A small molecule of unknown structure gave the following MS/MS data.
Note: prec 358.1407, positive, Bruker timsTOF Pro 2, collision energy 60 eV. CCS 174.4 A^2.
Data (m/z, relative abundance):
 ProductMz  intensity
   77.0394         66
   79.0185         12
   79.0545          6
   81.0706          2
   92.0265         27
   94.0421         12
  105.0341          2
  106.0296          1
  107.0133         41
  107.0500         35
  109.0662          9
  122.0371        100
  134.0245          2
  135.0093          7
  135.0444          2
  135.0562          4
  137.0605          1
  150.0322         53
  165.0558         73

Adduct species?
[M+H]+
What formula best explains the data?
C18H19N3O5
What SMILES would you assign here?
COc1ccc(OC)c(C(=O)N2CC3CC2C3c2ocnc2C(N)=O)c1
